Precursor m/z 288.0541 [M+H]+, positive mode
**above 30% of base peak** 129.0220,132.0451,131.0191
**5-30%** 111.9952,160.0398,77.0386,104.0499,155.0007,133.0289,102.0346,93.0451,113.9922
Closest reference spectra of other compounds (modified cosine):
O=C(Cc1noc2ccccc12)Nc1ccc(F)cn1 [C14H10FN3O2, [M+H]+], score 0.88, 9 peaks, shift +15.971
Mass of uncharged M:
287.0462
Possible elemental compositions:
C14H10ClN3O2 (+2.3 ppm), C10H3F2N9 (-3.9 ppm), C9H11Cl2N7 (+5.3 ppm), C11H14ClN3O2S (-9.4 ppm); 43 CHNOPSFCl formulas within 10 ppm
Composition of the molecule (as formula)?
C14H10ClN3O2
Annotate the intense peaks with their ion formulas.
160.0398 C9H6NO2+, 132.0451 C8H6NO+, 129.0220 C5H6ClN2+, 111.9952 C5H3ClN+, 77.0386 C6H5+
Proper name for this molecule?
2-(1,2-benzoxazol-3-yl)-N-(5-chloropyridin-2-yl)acetamide
Enter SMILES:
O=C(Cc1noc2ccccc12)Nc1ccc(Cl)cn1
Instrument:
Bruker timsTOF Pro 2
Energy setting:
40 eV
CCS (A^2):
162.8
